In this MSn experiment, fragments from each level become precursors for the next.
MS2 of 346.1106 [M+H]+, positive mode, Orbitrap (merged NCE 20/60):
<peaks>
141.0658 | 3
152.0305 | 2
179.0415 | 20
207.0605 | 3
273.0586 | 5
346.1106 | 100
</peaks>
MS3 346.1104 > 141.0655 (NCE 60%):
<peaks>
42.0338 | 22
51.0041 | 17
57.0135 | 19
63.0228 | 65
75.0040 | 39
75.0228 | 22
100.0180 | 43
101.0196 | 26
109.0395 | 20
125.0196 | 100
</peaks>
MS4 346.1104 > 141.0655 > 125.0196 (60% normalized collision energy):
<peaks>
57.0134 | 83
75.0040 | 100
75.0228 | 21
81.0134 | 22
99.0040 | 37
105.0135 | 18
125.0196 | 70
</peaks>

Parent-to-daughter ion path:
C16H14F2N5O2+ -(C10H5F2N3)-> C6H9N2O2+
Proposed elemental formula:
C16H13F2N5O2
Structure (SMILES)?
COC(=O)c1cnn(-c2cc(Nc3c(F)cccc3F)ncn2)c1C
